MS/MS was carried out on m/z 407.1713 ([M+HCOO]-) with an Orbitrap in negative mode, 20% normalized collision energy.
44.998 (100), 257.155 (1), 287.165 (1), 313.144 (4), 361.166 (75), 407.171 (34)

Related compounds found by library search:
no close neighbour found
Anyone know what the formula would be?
C20H26O6
Translate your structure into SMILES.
C=C1C(=O)C23CC1CC(O)C2C12COC(O)C1C(C)(C)CCC2OC3=O
Proposed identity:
Nodosin
Dominant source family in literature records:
Lamiaceae
